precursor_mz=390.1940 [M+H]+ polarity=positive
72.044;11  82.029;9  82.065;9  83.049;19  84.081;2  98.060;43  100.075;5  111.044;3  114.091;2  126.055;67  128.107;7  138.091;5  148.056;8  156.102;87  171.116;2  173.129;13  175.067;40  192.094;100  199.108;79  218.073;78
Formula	C19H24FN5O3
Smiles	CN(C)C(=O)C1CCC(CNC(=O)NCc2ccc(-n3ccnc3)c(F)c2)O1
Instrument	Bruker timsTOF Pro 2
Collision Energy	40 eV
Ccs	188.9
